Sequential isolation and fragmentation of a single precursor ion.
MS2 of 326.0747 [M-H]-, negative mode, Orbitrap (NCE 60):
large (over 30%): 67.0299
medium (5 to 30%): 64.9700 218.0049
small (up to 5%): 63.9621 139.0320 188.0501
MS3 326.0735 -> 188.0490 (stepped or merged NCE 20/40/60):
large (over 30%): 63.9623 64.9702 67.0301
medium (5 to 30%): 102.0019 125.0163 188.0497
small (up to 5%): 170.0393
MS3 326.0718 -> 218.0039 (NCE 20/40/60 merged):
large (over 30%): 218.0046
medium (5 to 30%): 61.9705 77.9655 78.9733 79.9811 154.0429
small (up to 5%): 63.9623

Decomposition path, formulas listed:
C14H17ClN3O2S- -(C6H8N2)-> C8H9ClNO2S-
Question: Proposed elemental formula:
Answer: C14H18ClN3O2S
Question: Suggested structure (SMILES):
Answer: Cc1cc(S(=O)(=O)NCCCn2ccnc2)c(C)cc1Cl
